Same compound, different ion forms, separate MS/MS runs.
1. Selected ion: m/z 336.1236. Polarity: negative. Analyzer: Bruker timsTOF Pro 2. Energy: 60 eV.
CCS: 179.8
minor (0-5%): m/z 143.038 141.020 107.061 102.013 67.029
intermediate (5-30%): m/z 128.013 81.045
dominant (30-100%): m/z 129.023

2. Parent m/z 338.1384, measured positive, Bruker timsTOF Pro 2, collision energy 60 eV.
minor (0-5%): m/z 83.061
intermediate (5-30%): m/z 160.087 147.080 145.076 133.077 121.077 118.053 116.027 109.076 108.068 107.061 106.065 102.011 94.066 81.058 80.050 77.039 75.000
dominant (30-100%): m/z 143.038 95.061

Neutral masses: 337.1309 from 336.1236 as [M-H]-; 337.1311 from 338.1384 as [M+H]+.
1. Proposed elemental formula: C15H20ClN5O2
2. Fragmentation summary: from the [M-H]- precursor, 129.023 C5H6ClN2-, 81.045 C4H5N2-
3. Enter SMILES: Cc1nn(CC(=O)NC2CCOC2c2ccnn2C)c(C)c1Cl
4. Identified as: 2-(4-chloro-3,5-dimethyl-1H-pyrazol-1-yl)-N-[(2S,3S)-2-(1-methyl-1H-pyrazol-5-yl)oxolan-3-yl]acetamide
